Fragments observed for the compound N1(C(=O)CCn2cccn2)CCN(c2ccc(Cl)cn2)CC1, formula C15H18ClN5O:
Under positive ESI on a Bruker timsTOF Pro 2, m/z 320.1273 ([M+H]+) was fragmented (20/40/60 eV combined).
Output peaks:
m/z  intensidade  atribuição
69.045  0.111  C3H5N2+
123.056  1.000  C6H7N2O+
155.037  0.349  C7H8ClN2+
198.080  0.192  C9H13ClN3+
252.090  0.518  C12H15ClN3O+
320.128  0.145  C15H19ClN5O+
Ion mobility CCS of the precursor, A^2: 175.5
